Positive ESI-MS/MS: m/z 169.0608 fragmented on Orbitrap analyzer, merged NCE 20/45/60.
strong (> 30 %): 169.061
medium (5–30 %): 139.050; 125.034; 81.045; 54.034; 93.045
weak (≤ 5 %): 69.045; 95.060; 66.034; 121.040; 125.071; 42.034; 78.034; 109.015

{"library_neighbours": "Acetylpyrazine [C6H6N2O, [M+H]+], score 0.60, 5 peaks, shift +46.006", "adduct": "[M+H]+", "formula": "C7H8N2O3", "smiles": "O=C(O)c1cnc2n1CCOC2"}
